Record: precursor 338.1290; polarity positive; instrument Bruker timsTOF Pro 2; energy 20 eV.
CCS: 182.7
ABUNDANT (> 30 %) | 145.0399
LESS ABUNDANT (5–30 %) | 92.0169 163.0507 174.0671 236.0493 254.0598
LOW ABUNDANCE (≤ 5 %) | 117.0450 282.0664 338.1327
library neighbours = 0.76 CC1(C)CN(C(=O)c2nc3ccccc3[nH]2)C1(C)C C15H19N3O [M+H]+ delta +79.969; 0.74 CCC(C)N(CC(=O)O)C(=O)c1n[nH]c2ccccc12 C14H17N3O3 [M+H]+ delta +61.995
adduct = [M+H]+
formula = C14H19N5O3S
fragments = 282.0664 C10H12N5O3S+; 92.0169 C2H6NOS+
smiles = CC(C)(C)S(=O)(=O)CCNC(=O)c1cccc(-n2cnnn2)c1
